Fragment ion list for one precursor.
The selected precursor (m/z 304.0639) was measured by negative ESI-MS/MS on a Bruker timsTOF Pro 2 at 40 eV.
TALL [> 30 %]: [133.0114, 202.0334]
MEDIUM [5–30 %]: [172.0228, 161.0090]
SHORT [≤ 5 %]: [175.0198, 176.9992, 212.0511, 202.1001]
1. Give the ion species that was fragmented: [M-H]-
2. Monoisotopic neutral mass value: 305.0722
3. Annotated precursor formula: C15H14NO4S-
4. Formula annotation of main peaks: 202.0334 C11H8NOS-, 172.0228 C10H6NS-, 133.0114 C8H5S-
5. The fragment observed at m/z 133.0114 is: C8H5S-
6. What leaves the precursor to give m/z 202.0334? C4H6O3
7. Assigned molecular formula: C15H15NO4S
8. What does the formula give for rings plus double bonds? 9
9. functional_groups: carboxylic acid, amide, benzene ring, morpholine, thiophene
10. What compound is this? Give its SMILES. O=C(O)CC1COCCN1C(=O)c1ccc2sccc2c1
11. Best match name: 2-[4-(1-benzothiophene-5-carbonyl)morpholin-3-yl]acetic acid
